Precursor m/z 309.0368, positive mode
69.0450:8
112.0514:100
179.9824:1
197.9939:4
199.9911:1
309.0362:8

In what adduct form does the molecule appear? [M+H]+
Which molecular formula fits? C10H8ClF3N4O2
Fragment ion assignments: 197.9939 C6H4ClF3NO+
Can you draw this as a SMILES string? Cn1nc(Cn2cc(C(F)(F)F)cc(Cl)c2=O)[nH]c1=O
Instrument: Bruker timsTOF Pro 2
CE: 20/40/60 eV combined
Collision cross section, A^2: 164.3
